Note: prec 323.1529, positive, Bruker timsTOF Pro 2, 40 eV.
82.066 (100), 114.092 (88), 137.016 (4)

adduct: [M+H]+
neutral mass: 322.1448
formula: C17H23ClN2O2
fragments: 137.016 C8H6Cl+; 114.092 C6H12NO+; 82.066 C5H8N+
rdbe: 7
smiles: COC1CC(C(=O)NCC2(c3ccc(Cl)cc3)CC2)N(C)C1
